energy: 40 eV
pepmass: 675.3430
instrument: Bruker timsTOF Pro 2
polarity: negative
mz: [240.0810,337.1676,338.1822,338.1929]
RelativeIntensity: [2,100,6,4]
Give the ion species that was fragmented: [2M-H]-
Formula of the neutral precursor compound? C19H22N4O2
Which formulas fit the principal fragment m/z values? 337.1676 C19H21N4O2-
What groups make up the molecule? amide; lactam; benzene ring; pyrazole
Report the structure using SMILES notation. O=C(Nc1cccc(-c2ccn[nH]2)c1)C1CC(=O)N(C2CCCC2)C1
